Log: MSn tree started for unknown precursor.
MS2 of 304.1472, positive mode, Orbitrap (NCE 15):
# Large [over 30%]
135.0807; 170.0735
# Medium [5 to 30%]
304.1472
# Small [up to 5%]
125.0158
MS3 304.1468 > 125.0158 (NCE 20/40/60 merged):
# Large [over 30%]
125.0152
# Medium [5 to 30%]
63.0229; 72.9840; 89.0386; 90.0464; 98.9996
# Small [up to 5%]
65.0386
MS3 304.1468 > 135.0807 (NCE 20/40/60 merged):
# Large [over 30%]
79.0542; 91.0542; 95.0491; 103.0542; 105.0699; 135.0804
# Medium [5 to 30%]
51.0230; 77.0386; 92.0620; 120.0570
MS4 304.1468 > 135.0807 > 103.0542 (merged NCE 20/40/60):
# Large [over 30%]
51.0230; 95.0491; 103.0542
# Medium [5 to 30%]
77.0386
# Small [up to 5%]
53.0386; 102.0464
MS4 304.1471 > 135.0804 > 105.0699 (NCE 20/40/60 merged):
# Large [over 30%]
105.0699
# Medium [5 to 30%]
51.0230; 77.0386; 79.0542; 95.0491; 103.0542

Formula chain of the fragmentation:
C18H23ClNO+ -(C11H17NO)-> C7H6Cl+
C18H23ClNO+ -(C9H12ClN)-> C9H11O+ -(CH4O)-> C8H7+
C18H23ClNO+ -(C9H12ClN)-> C9H11O+ -(CH2O)-> C8H9+
1. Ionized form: [M+H]+
2. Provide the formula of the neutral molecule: C18H22ClNO
3. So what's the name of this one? Tecalcet
4. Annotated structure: COc1cccc(C(C)NCCCc2ccccc2Cl)c1
